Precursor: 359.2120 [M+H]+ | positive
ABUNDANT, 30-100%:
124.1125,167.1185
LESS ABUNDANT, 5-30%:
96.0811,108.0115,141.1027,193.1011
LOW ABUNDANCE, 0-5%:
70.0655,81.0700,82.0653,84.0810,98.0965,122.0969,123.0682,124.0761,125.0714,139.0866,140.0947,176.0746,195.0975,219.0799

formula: C16H30N4O3S
smiles: CS(=O)(=O)NCC1CCCN(C(=O)NC2CCN(C3CC3)CC2)C1
name: N-(1-cyclopropylpiperidin-4-yl)-3-(methanesulfonamidomethyl)piperidine-1-carboxamide
instrument: Bruker timsTOF Pro 2
collision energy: 40 eV
ccs: 182.0
